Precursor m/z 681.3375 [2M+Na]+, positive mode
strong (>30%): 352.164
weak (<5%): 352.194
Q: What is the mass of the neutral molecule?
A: 329.1739
Q: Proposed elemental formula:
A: C18H23N3O3
Q: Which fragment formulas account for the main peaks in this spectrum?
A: 352.164 C18H23N3NaO3+
Q: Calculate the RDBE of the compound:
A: 9
Q: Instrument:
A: Bruker timsTOF Pro 2
Q: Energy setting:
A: 60 eV
Q: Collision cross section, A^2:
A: 247.4
